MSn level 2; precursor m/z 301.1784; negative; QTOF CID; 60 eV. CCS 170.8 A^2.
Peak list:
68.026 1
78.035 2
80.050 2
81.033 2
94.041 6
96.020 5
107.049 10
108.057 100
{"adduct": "[M-H]-", "neutral_mass": "302.1855", "precursor_ion": "C15H21N6O-", "formula": "C15H22N6O", "rdbe": "8", "smiles": "CN(C)c1ccncc1CNCC1CCC(c2ncn[nH]2)O1", "name": "N,N-dimethyl-3-[({[(2R,5S)-5-(1H-1,2,4-triazol-5-yl)oxolan-2-yl]methyl}amino)methyl]pyridin-4-amine"}
